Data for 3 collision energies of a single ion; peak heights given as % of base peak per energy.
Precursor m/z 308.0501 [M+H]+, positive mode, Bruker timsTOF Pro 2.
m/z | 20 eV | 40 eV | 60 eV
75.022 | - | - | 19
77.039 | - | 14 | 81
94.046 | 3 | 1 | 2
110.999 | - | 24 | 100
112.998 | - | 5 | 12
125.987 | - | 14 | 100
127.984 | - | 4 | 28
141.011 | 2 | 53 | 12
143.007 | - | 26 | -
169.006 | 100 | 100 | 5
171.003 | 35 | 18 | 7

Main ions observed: 125.987 C6H3ClO+; 110.999 C6H4Cl+; 77.039 C6H5+; 75.022 C6H3+. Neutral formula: C12H12ClF2NO4. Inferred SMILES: COc1cc(C(=O)NC(CC(F)F)C(=O)O)ccc1Cl.
